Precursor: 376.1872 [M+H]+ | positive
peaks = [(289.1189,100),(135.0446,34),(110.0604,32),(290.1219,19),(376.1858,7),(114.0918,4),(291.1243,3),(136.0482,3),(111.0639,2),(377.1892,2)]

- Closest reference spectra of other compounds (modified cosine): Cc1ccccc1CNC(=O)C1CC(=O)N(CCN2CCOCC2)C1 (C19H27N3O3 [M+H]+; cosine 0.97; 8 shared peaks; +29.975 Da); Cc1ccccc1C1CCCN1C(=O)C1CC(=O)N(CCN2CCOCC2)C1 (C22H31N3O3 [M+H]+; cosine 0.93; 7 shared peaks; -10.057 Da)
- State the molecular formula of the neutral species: C19H25N3O5
- Elucidated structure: O=C(NCc1cccc2c1OCO2)C1CC(=O)N(CCN2CCOCC2)C1
- Instrument: Bruker timsTOF Pro 2
- CE: 40 eV
- CCS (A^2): 181.3
